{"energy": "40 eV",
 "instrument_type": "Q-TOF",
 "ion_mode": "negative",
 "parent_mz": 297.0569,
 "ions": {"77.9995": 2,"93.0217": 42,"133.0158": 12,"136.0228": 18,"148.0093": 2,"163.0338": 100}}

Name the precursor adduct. [M-H]-
Candidate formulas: C13H10N6OS (+1.7 ppm), C8H5F3N10 (-3.0 ppm), C15H11ClN4O (+6.8 ppm), C8H16FN4O3PS (-7.7 ppm); 60 CHNOPSFCl formulas within 10 ppm
What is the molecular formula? C13H10N6OS
Best-matching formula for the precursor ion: C13H9N6OS-
Major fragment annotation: 163.0338 C8H7N2S-; 136.0228 C7H6NS-; 93.0217 C3HN4-
Translate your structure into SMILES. N#Cc1ncn(CC(=O)Nc2nc3ccc(C)cc3s2)n1
